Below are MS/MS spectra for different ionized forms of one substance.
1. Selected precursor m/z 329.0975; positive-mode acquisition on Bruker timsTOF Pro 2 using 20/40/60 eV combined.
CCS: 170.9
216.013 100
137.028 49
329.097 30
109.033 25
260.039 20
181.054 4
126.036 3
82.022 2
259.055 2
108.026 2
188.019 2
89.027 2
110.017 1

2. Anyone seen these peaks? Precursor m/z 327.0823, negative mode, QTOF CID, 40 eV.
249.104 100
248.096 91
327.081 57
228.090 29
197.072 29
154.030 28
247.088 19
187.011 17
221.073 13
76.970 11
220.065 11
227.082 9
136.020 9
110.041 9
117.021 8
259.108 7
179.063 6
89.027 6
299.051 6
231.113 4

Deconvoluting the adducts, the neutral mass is 328.0902 from 329.0975 as [M+H]+, 328.0896 from 327.0823 as [M-H]-.
1. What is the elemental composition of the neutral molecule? C14H17FN2O4S
2. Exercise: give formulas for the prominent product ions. from the [M-H]- precursor, 249.104 C13H14FN2O2-; 247.088 C13H12FN2O2-; 228.090 C13H12N2O2-; 197.072 C12H9N2O-; 187.011 C7H6FNO2S-
3. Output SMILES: CS(=O)(=O)Nc1cc(C(=O)N2CCOCC23CC3)ccc1F
